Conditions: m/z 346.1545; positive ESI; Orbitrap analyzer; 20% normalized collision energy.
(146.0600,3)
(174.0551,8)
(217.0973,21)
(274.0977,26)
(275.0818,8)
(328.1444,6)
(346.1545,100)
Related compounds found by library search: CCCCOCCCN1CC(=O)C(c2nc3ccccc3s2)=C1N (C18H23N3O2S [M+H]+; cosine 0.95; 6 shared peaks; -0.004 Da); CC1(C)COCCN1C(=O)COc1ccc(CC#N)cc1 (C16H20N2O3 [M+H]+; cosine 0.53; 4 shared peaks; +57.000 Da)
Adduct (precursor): [M+H]+
Q: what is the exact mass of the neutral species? 345.1477
Formulas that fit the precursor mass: C21H19N3O2 (-1.5 ppm), C13H21ClFN7O (-2.3 ppm), C16H19F4N3O (+2.3 ppm), C12H27NO8S (+4.3 ppm); 30 CHNOPSFCl formulas within 5 ppm
Neutral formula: C21H19N3O2
Top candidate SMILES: c1cccc(NC(=O)c2ccc3ccccc3n2)c1C1=NC(CC)CO1
